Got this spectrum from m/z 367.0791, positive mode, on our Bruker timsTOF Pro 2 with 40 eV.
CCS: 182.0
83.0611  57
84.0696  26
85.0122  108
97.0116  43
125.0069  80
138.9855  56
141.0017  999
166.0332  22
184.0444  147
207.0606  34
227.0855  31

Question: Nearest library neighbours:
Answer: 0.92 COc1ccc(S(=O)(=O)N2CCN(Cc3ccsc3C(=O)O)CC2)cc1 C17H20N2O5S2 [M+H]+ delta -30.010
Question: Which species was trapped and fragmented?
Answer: [M+H]+
Question: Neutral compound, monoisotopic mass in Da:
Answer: 366.0708
Question: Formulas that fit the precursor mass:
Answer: C11H19ClF3N2O4P (-1.3 ppm), C16H18N2O4S2 (+2.8 ppm), C11H19ClN6O2S2 (+5.1 ppm), C12H12FN8O3P (-9.8 ppm); 159 CHNOPSFCl formulas within 10 ppm
Question: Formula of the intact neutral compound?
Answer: C16H18N2O4S2
Question: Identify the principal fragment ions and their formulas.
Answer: 141.0017 C6H5O2S+; 125.0069 C6H5OS+; 85.0122 C4H5S+
Question: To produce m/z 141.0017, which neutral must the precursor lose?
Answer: C10H14N2O2S
Question: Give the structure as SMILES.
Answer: O=C(O)c1sccc1CN1CCN(S(=O)(=O)c2ccccc2)CC1
